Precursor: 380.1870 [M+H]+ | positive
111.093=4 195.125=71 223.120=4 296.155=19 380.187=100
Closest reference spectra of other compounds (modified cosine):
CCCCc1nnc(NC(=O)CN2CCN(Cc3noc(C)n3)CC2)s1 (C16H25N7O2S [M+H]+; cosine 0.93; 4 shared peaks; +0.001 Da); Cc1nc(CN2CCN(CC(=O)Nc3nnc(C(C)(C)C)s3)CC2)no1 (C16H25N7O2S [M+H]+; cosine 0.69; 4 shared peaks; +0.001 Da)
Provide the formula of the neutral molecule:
C16H25N7O2S
What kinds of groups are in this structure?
amide, tertiary amine, piperazine
Enter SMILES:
Cc1nc(CN2CCN(CC(=O)Nc3nnc(CC(C)C)s3)CC2)no1
Instrument:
Bruker timsTOF Pro 2
Energy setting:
20 eV
Collision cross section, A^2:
201.2
